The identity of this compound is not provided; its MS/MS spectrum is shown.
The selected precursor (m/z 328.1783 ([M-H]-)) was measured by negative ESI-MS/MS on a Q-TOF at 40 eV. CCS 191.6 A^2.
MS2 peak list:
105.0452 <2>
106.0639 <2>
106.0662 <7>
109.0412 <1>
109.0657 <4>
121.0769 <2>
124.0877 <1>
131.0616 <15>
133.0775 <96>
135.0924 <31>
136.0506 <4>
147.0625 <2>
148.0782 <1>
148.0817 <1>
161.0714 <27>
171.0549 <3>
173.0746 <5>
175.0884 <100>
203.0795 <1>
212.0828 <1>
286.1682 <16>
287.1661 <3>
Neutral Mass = 329.1852
Precursor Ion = C17H22N5O2-
Neutral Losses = C2H2O (ketene) to 286.1682
Formula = C17H23N5O2
Rdbe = 9
Smiles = CC(=O)Nc1ccc(C)c(NCC(=O)Nc2c(C)nn(C)c2C)c1
